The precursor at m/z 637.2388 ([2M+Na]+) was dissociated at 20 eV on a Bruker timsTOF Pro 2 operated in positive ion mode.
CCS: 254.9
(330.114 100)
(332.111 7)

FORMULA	C16H21NO3S
PRECURSOR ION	C32H42N2NaO6S2+
FRAGMENTS	330.114 C16H21NNaO3S+
